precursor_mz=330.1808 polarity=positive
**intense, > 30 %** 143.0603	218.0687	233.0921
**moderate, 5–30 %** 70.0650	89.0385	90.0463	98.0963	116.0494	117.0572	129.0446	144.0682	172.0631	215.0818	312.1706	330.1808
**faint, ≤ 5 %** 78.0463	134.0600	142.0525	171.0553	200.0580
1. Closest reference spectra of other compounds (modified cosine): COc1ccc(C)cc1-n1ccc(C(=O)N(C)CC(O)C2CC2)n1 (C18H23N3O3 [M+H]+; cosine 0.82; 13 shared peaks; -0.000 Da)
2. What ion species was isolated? [M+H]+
3. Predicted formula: C18H23N3O3
4. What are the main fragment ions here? 312.1706 C18H22N3O2+; 172.0631 C10H8N2O+; 144.0682 C9H8N2+; 143.0603 C9H7N2+; 98.0963 C6H12N+
5. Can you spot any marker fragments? 70.0650 = pyrrolinium (proline/pyrrolidine immonium)
6. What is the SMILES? C1CCN(C(=O)c2cn(-c3cc(C)ccc3OC)cn2)C1(C)CO
7. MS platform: Orbitrap ID-X, MSn scans merged into one pseudo-MS2
8. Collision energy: merged NCE 20/30/40/60
